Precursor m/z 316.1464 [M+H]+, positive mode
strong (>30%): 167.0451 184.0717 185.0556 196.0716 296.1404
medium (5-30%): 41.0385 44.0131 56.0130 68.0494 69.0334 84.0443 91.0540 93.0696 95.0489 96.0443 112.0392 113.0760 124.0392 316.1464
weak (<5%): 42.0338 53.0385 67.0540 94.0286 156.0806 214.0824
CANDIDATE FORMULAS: C10H18FN9S (+0.4 ppm), C14H19F2N3O3 (-1.0 ppm), C9H20ClF2N7O (+1.7 ppm); 18 CHNOPSFCl formulas within 5 ppm
FORMULA: C14H19F2N3O3
PRECURSOR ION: C14H20F2N3O3+
FRAGMENTS: 296.1404 C14H19FN3O3+, 196.0716 C8H10N3O3+, 184.0717 C7H10N3O3+, 167.0451 C7H7N2O3+, 96.0443 C5H6NO+, 93.0696 C7H9+, 69.0334 C4H5O+, 41.0385 C3H5+
RDBE: 6
NAME: (3aR,6aS)-N-[(2,2-difluorocyclohexyl)methyl]-4,6-dioxo-octahydropyrrolo[3,4-c]pyrrole-2-carboxamide
SMILES: O=C1NC(=O)C2CN(C(=O)NCC3CCCCC3(F)F)CC12
INSTRUMENT: Orbitrap ID-X, MSn scans merged into one pseudo-MS2
COLLISION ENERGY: merged NCE 20/30/40/60
